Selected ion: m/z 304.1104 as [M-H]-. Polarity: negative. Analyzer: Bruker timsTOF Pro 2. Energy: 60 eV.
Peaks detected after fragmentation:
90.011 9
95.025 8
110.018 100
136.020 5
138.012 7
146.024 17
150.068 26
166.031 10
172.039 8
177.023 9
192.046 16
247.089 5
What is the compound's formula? C15H16FN3O3
Functional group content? amide, phenol, benzene ring, piperidine, aryl fluoride
Structure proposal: Cc1noc(C2CCN(C(=O)c3ccc(O)cc3F)CC2)n1
